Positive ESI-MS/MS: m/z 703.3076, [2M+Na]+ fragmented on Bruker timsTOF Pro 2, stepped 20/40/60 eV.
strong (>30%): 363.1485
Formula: C20H21FN2O2
Rdbe: 11
